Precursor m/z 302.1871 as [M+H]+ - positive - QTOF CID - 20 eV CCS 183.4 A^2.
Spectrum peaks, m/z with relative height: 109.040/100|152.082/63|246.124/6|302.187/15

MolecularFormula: C17H23N3O2. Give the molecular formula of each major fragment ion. 246.124 C13H16N3O2+, 152.082 C7H10N3O+, 109.040 C5H5N2O+. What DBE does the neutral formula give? 8. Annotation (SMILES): Cn1cc(C(=O)NCCOc2ccc(C(C)(C)C)cc2)cn1.
